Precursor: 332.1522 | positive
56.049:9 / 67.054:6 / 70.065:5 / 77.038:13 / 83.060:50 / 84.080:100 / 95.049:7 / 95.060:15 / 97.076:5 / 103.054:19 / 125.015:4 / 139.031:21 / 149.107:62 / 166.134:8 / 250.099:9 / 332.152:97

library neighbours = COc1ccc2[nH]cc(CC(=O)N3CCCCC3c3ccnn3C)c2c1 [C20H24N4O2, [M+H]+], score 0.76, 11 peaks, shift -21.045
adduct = [M+H]+
candidate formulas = C8H20ClF2N9O (+0.6 ppm), C18H22ClN3O (-0.7 ppm), C10H26ClN5O3S (+1.3 ppm); 19 CHNOPSFCl formulas within 5 ppm
formula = C18H22ClN3O
smiles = c1(CCC(=O)N2CCCCC2c2ccnn2C)cccc(Cl)c1
instrument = Orbitrap ID-X, MSn scans merged into one pseudo-MS2
collision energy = stepped or merged NCE 20/40/45/60
